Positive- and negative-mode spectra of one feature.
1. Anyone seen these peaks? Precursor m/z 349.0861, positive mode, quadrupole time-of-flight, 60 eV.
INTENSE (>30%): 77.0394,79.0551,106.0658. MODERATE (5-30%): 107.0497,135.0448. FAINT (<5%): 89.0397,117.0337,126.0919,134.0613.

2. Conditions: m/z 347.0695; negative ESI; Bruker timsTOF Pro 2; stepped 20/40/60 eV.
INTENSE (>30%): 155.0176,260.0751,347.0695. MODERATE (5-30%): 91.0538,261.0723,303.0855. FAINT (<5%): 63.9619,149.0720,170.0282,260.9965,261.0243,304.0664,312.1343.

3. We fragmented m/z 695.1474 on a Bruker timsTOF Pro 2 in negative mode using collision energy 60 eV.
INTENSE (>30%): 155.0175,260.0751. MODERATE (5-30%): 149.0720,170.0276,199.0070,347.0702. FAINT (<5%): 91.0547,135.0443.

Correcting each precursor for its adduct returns 348.0788 from 349.0861 as [M+H]+; 348.0768 from 347.0695 as [M-H]-; 348.0773 from 695.1474 as [2M-H]-.
Which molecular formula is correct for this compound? C16H16N2O5S
Dominant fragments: from the [2M-H]- precursor, 260.0751 C14H14NO2S-; 199.0070 C8H7O4S-; 170.0276 C7H8NO2S-; 155.0175 C7H7O2S-; 149.0720 C8H9N2O-
What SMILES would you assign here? Cc1c(C(=O)O)cccc1S(=O)(=O)NC(C(N)=O)c1ccccc1
